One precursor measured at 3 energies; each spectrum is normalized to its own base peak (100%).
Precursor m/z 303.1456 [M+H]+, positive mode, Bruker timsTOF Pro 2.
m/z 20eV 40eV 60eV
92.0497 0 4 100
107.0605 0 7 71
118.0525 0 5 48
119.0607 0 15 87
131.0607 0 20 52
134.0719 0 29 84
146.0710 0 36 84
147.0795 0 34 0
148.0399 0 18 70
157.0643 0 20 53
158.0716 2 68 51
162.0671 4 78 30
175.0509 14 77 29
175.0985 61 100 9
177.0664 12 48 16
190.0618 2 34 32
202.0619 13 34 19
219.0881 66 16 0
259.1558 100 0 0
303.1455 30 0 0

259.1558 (C14H19N4O+) rules the low-energy spectrum, and 92.0497 (C6H6N+) rules the high-energy one.
- Peak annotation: 259.1558 C14H19N4O+; 219.0881 C10H11N4O2+; 177.0664 C9H9N2O2+; 175.0509 C9H7N2O2+; 148.0399 C8H6NO2+; 134.0719 C7H8N3+; 131.0607 C8H7N2+; 119.0607 C7H7N2+
- Formula: C15H18N4O3
- Tentative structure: CCCCc1nc(CNc2ccc3oc(=O)n(C)c3c2)no1
